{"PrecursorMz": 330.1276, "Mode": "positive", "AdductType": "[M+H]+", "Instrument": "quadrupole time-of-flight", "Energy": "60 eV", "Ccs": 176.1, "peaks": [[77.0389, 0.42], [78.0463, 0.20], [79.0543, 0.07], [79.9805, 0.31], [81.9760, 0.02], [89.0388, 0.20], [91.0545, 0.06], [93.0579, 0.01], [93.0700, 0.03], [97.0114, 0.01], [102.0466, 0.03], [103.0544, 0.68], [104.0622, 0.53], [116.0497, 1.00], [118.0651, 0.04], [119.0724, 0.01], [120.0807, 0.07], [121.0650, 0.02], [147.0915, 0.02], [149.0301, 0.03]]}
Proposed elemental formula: C17H19N3O2S
Suggested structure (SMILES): CC(c1cccc(S(N)(=O)=O)c1)N(C)Cc1ccccc1C#N
